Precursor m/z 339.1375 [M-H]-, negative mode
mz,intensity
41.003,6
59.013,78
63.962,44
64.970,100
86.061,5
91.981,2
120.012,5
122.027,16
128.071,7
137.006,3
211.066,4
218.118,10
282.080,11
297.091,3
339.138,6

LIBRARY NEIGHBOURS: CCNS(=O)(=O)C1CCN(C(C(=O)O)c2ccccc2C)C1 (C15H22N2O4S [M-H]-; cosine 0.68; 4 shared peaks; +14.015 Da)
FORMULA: C16H24N2O4S
FRAGMENTS: 282.080 C13H16NO4S-; 218.118 C13H16NO2-; 122.027 C3H8NO2S-; 64.970 HO2S-; 63.962 O2S-
GROUPS: amide, sulfonamide, benzene ring, morpholine
SMILES: CCCNS(=O)(=O)c1ccc(CCC(=O)N2CCOCC2)cc1
INSTRUMENT: Orbitrap ID-X
COLLISION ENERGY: NCE 60
